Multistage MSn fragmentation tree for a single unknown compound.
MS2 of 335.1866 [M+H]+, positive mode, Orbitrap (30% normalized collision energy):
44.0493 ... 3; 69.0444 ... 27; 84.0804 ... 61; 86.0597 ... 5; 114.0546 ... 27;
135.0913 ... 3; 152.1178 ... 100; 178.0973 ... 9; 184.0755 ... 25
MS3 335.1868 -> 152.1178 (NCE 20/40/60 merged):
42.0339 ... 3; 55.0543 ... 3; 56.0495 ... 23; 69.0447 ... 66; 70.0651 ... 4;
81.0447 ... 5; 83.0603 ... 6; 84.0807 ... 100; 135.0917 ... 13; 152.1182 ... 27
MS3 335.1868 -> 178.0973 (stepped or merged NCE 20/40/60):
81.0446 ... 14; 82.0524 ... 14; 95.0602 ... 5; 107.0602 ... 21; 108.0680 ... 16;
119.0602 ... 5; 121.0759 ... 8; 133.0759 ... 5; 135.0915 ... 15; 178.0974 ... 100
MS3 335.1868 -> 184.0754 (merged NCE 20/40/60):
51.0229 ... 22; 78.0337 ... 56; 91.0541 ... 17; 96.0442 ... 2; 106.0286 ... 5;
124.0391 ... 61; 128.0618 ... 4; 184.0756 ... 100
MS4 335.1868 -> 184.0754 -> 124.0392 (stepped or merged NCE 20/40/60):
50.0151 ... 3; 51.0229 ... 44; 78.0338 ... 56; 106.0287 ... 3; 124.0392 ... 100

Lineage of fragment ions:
C20H23N4O+ -(C12H9NO)-> C8H14N3+
C20H23N4O+ -(C11H11N)-> C9H12N3O+
C20H23N4O+ -(C8H13N3)-> C12H10NO+
Determine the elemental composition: C20H22N4O. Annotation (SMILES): O=C(c1ccc(Cc2ccccc2)[nH]1)N1CCCCC1c1ncc[nH]1.
